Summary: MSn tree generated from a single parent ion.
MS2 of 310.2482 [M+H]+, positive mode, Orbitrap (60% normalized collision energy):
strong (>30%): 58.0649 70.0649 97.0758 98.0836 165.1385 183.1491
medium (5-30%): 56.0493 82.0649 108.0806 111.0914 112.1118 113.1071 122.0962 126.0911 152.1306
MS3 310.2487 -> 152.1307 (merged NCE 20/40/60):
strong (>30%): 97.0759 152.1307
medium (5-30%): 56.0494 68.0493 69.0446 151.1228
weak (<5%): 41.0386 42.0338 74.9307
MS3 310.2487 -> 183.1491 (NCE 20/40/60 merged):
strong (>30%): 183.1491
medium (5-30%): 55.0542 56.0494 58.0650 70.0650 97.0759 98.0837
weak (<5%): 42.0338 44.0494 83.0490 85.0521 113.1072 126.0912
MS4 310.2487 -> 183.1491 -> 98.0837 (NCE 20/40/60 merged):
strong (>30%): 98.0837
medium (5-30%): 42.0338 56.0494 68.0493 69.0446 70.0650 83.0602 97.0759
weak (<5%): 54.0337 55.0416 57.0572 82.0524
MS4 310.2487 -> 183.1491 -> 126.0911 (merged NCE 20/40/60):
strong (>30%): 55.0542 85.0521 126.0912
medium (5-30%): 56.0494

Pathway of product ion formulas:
C17H32N3O2+ -(C8H16NO2)-> C9H16N2+
C17H32N3O2+ -(C7H13NO)-> C10H19N2O+ -(C5H9O)-> C5H10N2+
C17H32N3O2+ -(C7H13NO)-> C10H19N2O+ -(C3H7N)-> C7H12NO+
{"formula": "C17H31N3O2", "smiles": "O=C(CN1CCN(CC(O)C2CC2)CC1)N1CCCCCC1"}
